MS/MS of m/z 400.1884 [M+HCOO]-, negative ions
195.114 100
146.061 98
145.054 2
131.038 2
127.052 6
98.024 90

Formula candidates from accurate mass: C20H25N3O3 (+1.7 ppm), C17H32ClF2NS (-2.8 ppm), C18H22FN7 (-5.3 ppm); 45 CHNOPSFCl formulas within 10 ppm
Neutral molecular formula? C20H25N3O3
Which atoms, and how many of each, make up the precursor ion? C21H26N3O5-
Best-matching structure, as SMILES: Cc1cccc2oc(CCNC(=O)C3CC(=O)N(C4CCCC4)C3)nc12
Instrument: Bruker timsTOF Pro 2
Energy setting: 40 eV
Collision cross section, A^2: 217.1
